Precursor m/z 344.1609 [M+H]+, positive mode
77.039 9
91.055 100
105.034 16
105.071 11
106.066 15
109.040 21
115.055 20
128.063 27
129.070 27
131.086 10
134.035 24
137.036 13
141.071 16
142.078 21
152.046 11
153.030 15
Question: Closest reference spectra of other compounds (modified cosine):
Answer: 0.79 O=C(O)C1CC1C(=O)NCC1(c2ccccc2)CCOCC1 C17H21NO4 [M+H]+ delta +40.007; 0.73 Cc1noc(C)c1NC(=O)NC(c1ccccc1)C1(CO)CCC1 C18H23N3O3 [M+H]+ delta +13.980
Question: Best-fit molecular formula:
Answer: C18H21N3O4
Question: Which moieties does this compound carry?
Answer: carboxylic acid; amide; benzene ring; pyrazole
Question: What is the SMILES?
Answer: n1(C)ncc(C(=O)O)c1C(=O)NCC1(c2ccccc2)CCCCO1
Question: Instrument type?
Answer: Bruker timsTOF Pro 2
Question: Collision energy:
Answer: 60 eV
Question: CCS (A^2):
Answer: 177.1
